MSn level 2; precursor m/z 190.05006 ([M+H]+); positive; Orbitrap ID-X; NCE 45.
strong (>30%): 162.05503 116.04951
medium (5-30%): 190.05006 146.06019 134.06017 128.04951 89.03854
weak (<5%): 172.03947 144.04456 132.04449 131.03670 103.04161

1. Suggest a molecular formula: C10H7NO3
2. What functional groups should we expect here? carboxylic acid; phenol; benzene ring; pyridine
3. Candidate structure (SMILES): O=C(O)c1ncc2ccccc2c1O
